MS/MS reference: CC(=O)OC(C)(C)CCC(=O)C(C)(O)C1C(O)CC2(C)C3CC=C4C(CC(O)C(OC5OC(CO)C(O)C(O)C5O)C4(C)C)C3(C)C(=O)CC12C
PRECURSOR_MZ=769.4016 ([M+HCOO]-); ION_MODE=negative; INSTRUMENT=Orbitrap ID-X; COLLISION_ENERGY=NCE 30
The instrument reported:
mass/charge	rel. int.
59.013	1.00
71.014	0.41
101.024	0.51
113.024	0.51
161.045	0.69
